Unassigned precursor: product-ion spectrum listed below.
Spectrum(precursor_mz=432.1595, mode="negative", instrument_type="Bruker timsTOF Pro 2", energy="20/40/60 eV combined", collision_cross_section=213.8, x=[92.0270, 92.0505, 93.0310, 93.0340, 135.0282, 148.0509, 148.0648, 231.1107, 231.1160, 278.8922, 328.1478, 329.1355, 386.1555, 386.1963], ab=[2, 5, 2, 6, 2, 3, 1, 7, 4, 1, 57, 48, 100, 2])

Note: [M+HCOO]- assumed; M = 432.1595 - 44.9982 = 387.1613 Da.
Of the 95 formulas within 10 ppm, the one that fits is C20H25N3O3S (-0.9 ppm, RDBE 10).
The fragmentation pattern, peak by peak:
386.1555 C20H24N3O3S-, loss of formic acid from the adduct (CH2O2)
329.1355 C18H21N2O2S-, loss of C3H5NO3
328.1478 C18H22N3OS-, loss of C3H4O4
93.0340 C6H5O-, loss of C15H21N3O4S
92.0505 C6H6N-, loss of C15H20N2O5S
Fragment-to-structure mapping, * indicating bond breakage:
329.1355 *Oc1ccc(C(=O)NCC2CCN(Cc3cccs3)CC2)cc1
93.0340 *Oc1ccc(*)cc1
The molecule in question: 4-(carbamoylmethoxy)-N-({1-[(thiophen-2-yl)methyl]piperidin-4-yl}methyl)benzamide (C20H25N3O3S), SMILES NC(=O)COc1ccc(C(=O)NCC2CCN(Cc3cccs3)CC2)cc1.
